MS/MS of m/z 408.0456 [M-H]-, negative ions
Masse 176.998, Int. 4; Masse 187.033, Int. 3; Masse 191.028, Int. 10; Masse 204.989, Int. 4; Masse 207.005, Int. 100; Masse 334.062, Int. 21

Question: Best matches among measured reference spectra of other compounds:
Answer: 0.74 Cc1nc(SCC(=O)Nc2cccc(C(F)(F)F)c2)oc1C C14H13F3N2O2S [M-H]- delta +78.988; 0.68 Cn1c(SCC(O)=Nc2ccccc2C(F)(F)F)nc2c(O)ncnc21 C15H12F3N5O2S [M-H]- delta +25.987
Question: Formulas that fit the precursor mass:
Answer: C18H14F3N3OS2 (-0.4 ppm), C10H18F2N3O8PS (+2.1 ppm), C11H21ClFN3O6S2 (-3.8 ppm); 116 CHNOPSFCl formulas within 5 ppm
Question: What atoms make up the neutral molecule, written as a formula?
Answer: C18H14F3N3OS2
Question: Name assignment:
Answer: 2-(6,7-dihydro-5H-cyclopenta[4,5]thieno[2,3-d]pyrimidin-4-ylsulfanyl)-N-[3-(trifluoromethyl)phenyl]acetamide
Question: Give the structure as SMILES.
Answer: c1ccc(C(F)(F)F)cc1NC(=O)CSc1ncnc2sc3c(c12)CCC3
Question: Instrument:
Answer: Orbitrap ID-X
Question: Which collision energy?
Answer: 60% (normalized)
